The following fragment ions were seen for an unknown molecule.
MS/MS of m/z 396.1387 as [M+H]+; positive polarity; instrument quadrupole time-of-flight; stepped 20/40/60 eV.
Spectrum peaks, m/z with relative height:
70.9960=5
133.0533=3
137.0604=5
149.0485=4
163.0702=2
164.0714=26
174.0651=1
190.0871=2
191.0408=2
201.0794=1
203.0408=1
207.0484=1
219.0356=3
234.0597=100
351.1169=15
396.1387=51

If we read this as [M+H]+, the neutral should be 396.1387 - 1.0073 = 395.1314 Da.
formula_candidates=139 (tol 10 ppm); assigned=C21H21N3O3S; error=+2.7 ppm; rdbe=13
The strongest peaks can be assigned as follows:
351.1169 C20H19N2O2S+, loss of formamide (or NH3 + CO) (CH3NO)
234.0597 C12H12NO2S+, loss of C9H10N2O
137.0604 C8H9O2+, loss of C13H13N3OS
133.0533 C8H7NO+, loss of C13H15N2O2S
So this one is (2S)-1-{[2-(2,4-dimethoxyphenyl)-1,3-thiazol-4-yl]methyl}-2,3-dihydro-1H-indole-2-carboxamide, C21H21N3O3S, with SMILES COc1ccc(-c2nc(CN3c4ccccc4CC3C(N)=O)cs2)c(OC)c1.
